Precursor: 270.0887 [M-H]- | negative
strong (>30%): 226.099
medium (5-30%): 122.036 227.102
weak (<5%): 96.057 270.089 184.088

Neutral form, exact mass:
271.0957
Possible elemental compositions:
C14H13N3O3 (+1.1 ppm), C13H18ClNO3 (-5.7 ppm), C7H18N3O6P (+9.8 ppm); 26 CHNOPSFCl formulas within 10 ppm
Determine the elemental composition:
C14H13N3O3
Structure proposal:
Cc1cc(NC(=O)C2Cc3ccccc3C(=O)O2)[nH]n1
Instrument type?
Bruker timsTOF Pro 2
Which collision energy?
20 eV
Collision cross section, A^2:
162.0
